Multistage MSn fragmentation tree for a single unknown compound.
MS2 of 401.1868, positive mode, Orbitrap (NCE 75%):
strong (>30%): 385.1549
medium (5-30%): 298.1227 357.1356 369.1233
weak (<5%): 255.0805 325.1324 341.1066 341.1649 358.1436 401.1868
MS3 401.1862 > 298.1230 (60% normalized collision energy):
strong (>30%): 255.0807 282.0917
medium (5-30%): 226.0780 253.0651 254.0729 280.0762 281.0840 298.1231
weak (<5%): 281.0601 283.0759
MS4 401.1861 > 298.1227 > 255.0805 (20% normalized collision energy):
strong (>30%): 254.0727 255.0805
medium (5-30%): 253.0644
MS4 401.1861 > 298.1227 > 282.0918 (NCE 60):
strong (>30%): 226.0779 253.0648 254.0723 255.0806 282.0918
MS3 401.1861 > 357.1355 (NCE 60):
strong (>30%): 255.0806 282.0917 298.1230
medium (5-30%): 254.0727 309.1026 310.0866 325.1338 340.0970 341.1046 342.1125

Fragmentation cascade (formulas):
C25H25N2O3+ -(C4H9NO2)-> C21H16NO+ -(C2H5N)-> C19H11O+
C25H25N2O3+ -(C4H9NO2)-> C21H16NO+ -(CH4)-> C20H12NO+
C25H25N2O3+ -(C2H6N)-> C23H19NO3+
adduct: [M]+
formula: C25H25N2O3+
smiles: COC(=O)c1ccccc1-c1c2ccc(=[N+](C)C)cc-2oc2cc(N(C)C)ccc12
name: TMRM
